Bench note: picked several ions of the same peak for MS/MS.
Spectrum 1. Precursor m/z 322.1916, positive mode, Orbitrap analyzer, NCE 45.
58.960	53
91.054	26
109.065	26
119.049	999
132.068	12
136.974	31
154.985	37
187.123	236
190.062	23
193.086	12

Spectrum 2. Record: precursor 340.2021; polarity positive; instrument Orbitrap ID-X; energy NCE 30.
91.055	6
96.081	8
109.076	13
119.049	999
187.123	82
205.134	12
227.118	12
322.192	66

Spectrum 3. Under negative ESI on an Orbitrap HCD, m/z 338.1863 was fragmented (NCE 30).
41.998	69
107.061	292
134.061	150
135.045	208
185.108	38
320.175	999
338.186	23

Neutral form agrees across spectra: 339.1949 from 322.1916 as [M+H-H2O]+, 339.1948 from 340.2021 as [M+H]+, 339.1936 from 338.1863 as [M-H]-.
{"formula": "C20H25N3O2", "fragments": "from the [M-H]- precursor, 320.175 C20H22N3O-, 185.108 C12H13N2-, 134.061 C8H8NO-, 107.061 C6H7N2-, 41.998 CNO-", "smiles": "Cc1ccc(C(=O)NCCCCCC(=O)Nc2ccccc2N)cc1"}
